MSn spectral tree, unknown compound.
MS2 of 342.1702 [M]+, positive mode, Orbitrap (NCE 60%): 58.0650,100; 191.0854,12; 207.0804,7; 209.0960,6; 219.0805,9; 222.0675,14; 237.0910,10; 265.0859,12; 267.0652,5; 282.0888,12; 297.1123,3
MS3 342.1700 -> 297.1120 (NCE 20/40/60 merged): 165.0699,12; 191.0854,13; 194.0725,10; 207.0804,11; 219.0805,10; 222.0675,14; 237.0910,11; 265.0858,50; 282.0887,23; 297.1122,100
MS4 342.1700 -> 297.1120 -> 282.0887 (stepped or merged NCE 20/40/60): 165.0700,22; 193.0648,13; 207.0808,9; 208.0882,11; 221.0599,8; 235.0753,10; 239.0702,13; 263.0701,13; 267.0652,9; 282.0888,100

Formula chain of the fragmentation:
C20H24NO4+ -(C2H7N)-> C18H17O4+ -(CH3)-> C17H14O4+
Determine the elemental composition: C20H24NO4+. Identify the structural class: Alkaloids and derivatives / Aporphines. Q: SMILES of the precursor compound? COc1ccc2c(c1O)-c1c(O)c(OC)cc3c1C(C2)[N+](C)(C)CC3. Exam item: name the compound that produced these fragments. Magnoflorine. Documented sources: Thalictrum minus, Phellodendron amurense, Zanthoxylum nitidum, Thalictrum simplex and others.
